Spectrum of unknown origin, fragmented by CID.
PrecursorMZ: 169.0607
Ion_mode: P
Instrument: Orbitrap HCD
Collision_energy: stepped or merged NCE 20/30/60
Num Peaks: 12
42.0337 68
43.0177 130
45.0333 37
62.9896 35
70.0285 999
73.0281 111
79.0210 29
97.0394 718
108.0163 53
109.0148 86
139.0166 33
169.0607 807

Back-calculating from [M+H]+, 169.0607 - 1.0073 yields a neutral mass of 168.0534 Da.
Searched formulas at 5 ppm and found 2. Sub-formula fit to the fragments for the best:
C7H8N2O3 -0.4 ppm, 90%
C5H10F2N2S +0.9 ppm, 3%
Flag: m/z 97.0394 has no C5H10F2N2S-derived formula; C7H8N2O3 gives C4H5N2O+.
Fragment-based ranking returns C7H8N2O3; error = -0.4 ppm, RDBE = 5.
Major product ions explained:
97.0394 C4H5N2O+, loss of C3H4O2
73.0281 C3H5O2+, loss of C4H4N2O
45.0333 C2H5O+, loss of C5H4N2O2
43.0177 C2H3O+, loss of C5H6N2O2
Annotation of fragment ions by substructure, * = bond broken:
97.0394 *n1cnccc1=O
73.0281 *CCC(=O)O
What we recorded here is 3-(6-oxo-1,6-dihydropyrimidin-1-yl)propanoic acid, with formula C7H8N2O3 and SMILES O=C(O)CCn1cnccc1=O.
